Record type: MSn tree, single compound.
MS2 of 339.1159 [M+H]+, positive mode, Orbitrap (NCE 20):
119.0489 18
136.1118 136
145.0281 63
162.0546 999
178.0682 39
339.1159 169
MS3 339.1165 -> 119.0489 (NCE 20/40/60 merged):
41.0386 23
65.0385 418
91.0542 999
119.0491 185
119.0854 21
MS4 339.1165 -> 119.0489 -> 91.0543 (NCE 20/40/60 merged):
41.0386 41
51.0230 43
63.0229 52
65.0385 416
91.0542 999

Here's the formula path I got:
C19H19N2O2S+ -(C11H12N2OS)-> C8H7O+ -(CO)-> C7H7+
- what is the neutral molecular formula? C19H18N2O2S
- Predicted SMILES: o1c(C(=O)NC(=S)Nc2c(C)cccc2CC)cc2ccccc12
